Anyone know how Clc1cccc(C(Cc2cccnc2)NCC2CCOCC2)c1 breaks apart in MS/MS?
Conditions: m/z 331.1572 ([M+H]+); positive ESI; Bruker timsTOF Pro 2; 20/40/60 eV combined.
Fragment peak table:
mz,intensity,formula
94.066,9,C6H8N+
99.081,2,C6H11O+
149.016,3,C9H6Cl+
152.063,4,
153.070,4,
154.076,3,
180.082,37,C13H10N+
199.032,12,C13H8Cl+
201.035,5,
214.042,6,C13H9ClN+
216.058,100,C13H11ClN+
238.100,10,C13H17ClNO+
331.158,18,C19H24ClN2O+
